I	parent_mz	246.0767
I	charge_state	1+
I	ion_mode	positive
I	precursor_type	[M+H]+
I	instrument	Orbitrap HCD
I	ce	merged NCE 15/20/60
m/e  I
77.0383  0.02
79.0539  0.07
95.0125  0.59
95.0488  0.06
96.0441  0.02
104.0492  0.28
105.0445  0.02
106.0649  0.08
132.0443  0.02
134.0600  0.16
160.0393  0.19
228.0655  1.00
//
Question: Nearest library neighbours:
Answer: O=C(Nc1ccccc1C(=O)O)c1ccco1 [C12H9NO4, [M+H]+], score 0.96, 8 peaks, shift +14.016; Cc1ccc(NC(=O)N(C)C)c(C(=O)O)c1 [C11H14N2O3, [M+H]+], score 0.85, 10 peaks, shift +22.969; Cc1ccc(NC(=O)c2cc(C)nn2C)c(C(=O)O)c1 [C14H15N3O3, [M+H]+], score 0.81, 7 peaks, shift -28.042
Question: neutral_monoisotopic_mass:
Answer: 245.0688
Question: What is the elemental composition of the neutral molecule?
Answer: C13H11NO4
Question: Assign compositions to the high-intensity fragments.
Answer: 228.0655 C13H10NO3+, 104.0492 C7H6N+, 95.0125 C5H3O2+
Question: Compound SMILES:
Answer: c1ccc(C(=O)O)c(NC(=O)c2ccco2)c1C
